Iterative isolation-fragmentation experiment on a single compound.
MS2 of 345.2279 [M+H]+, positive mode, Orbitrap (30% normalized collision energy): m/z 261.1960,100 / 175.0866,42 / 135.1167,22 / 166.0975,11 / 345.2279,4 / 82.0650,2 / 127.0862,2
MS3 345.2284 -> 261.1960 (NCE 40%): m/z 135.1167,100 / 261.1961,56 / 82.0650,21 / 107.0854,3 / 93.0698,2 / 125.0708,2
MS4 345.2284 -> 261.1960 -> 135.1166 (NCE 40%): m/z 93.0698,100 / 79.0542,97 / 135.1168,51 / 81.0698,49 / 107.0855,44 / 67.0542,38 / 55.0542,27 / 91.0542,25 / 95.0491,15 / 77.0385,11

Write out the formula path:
C19H29N4O2+ -(C3H4N2O)-> C16H25N2O+ -(C6H10N2O)-> C10H15+
formula: C19H28N4O2
smiles: Cc1nc(C2CCCN2CC(=O)NC2C3CC4CC(C3)CC2C4)no1
